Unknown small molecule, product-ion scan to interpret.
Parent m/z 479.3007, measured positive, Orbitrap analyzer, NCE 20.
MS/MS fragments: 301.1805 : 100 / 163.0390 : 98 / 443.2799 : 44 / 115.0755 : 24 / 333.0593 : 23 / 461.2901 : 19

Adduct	[M+H-H2O]+
Formula	C27H44O8
Smiles	CC(O)(CO)CCC(O)C(C)(O)C1CCC2(O)C3=CC(=O)C4CC(O)C(O)CC4(C)C3CCC12C
Reported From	Vitex glabrata, Chenopodium quinoa, Vitex pinnata, among others
